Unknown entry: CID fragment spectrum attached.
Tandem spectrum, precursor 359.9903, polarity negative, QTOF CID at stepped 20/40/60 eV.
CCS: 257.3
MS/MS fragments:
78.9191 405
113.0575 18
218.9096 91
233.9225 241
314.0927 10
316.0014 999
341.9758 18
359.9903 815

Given [M-H]-, one obtains M = 359.9903 + 1.0073 = 360.9976 Da.
Elemental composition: C13H16BrNO4S, -2.1 ppm, RDBE 6.
Interpretation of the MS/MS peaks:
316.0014 C12H15BrNO2S-, loss of carbon dioxide (CO2)
233.9225 C6H5BrNO2S-, loss of C7H10O2
218.9096 C6H4BrO2S-, loss of C7H11NO2
78.9191 Br-, loss of C13H15NO4S; bromide
Bond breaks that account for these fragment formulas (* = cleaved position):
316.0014 *CCC1CCCN1S(=O)(=O)c1cccc(Br)c1
233.9225 *N(*)S(=O)(=O)c1cccc(Br)c1
218.9096 *S(=O)(=O)c1cccc(Br)c1
Everything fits O=C(O)CCC1CCCN1S(=O)(=O)c1cccc(Br)c1, a C13H16BrNO4S molecule.
